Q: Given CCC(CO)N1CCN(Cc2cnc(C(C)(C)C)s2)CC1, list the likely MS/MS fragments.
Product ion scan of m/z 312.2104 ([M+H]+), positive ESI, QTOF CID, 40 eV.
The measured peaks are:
mz,intensity,formula
93.0705,4,C7H9+
96.0814,16,C6H10N+
120.0815,43,C8H10N+
127.0580,4,
127.1235,5,C7H15N2+
137.0425,66,C8H9S+
139.0457,5,C7H9NS+
154.0695,100,C8H12NS+
CCS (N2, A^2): 185.3
